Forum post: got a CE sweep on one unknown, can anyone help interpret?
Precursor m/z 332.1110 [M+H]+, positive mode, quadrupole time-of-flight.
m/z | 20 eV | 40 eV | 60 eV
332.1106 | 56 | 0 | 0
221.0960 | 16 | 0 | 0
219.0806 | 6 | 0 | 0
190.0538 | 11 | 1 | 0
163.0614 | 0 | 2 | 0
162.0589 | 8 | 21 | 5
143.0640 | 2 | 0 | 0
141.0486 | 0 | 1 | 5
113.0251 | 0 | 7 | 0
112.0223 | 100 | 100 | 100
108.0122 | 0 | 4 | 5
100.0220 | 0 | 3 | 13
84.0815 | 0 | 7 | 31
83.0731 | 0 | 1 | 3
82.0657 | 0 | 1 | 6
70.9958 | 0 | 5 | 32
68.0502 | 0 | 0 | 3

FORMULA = C13H21N3O3S2
SMILES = Cc1ncc(CN(C)C(=O)C2CCN(S(C)(=O)=O)CC2)s1
